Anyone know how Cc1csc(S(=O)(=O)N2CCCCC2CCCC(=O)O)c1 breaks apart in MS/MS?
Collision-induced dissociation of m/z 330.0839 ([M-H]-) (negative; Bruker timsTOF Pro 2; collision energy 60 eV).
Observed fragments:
S, 30-100%: m/z 97.012 [C5H5S-]
M, 5-30%: m/z 77.966 [NO2S-], 175.985 [C5H6NO2S2-]
W, 0-5%: m/z 64.971 [HO2S-], 111.015, 160.973 [C5H5O2S2-]
CCS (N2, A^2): 173.0
